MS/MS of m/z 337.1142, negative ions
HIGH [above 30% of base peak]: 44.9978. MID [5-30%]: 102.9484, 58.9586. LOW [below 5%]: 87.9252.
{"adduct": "[M+HCOO]-", "neutral_mass": "292.1158", "formula": "C12H20O8", "precursor_ion": "C13H21O10-", "fragments": "44.9978 CHO2-", "instrument": "Orbitrap ID-X", "collision_energy": "NCE 60"}
